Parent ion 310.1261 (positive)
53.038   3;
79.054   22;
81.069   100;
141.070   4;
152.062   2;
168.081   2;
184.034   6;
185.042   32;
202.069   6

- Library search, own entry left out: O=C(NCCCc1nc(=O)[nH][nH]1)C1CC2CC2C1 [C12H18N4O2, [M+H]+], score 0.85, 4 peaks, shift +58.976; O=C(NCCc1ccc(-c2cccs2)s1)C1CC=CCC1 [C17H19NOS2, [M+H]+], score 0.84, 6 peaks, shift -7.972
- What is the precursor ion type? [M+H-H2O]+
- Mass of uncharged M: 327.1293
- Give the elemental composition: C19H21NO2S
- Candidate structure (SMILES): O=C(NCC(O)c1ccc(-c2cccs2)cc1)C1CC=CCC1
- Instrument: Orbitrap ID-X
- Which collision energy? NCE 60
